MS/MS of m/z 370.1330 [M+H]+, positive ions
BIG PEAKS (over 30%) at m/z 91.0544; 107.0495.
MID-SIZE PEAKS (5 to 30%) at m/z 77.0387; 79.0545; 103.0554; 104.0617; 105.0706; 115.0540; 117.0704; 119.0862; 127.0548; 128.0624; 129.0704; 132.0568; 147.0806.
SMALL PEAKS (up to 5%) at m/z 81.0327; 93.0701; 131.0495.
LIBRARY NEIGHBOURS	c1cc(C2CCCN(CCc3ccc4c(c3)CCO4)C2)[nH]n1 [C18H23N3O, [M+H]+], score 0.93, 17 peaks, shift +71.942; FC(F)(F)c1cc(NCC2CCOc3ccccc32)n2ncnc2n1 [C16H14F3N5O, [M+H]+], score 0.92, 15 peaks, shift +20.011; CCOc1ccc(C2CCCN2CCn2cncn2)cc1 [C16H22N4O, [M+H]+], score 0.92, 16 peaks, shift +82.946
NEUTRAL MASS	369.1244
FORMULA	C20H20ClN3O2
FRAGMENTS	128.0624 C10H8+; 107.0495 C7H7O+; 91.0544 C7H7+
DIAGNOSTIC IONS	107.0495 = hydroxybenzyl; 91.0544 = benzyl/tropylium; 77.0387 = phenyl
SMILES	C=CCOc1ccc(CN(C)Cc2cc(=O)n3cc(Cl)ccc3n2)cc1
INSTRUMENT	Bruker timsTOF Pro 2
COLLISION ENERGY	60 eV
CCS	190.1
